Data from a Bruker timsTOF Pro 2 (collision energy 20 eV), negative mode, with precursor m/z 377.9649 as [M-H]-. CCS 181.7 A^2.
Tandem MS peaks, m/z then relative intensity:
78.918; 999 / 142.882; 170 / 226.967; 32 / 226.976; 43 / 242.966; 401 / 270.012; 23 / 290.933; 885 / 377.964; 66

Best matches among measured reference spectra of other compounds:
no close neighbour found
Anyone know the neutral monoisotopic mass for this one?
378.9725
Formula:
C12H14BrNO6S
What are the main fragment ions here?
290.933 C9H8BrO4S-, 78.918 Br-
Which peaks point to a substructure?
78.918 = bromide
Which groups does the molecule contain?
carboxylic acid, ester, sulfonamide, benzene ring, aryl bromide
Which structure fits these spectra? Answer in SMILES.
CCOC(=O)c1ccc(S(=O)(=O)N(C)CC(=O)O)c(Br)c1
Compound:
2-[N-methyl-2-bromo-4-(ethoxycarbonyl)benzenesulfonamido]acetic acid
